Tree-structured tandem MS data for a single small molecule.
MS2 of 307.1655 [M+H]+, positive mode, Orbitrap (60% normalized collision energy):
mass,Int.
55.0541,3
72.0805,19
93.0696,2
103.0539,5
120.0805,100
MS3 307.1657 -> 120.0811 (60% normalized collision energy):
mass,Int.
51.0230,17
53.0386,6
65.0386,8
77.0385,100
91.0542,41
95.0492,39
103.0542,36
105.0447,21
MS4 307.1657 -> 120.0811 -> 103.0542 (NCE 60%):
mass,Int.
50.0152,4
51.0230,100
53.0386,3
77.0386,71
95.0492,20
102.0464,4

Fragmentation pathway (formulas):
C16H23N2O4+ -(C8H13NO4)-> C8H10N+ -(H3N)-> C8H7+
- What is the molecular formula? C16H22N2O4
- What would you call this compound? acetyl-phenylalanylvaline
- Output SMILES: CC(=O)NC(Cc1ccccc1)C(=O)NC(C(=O)O)C(C)C
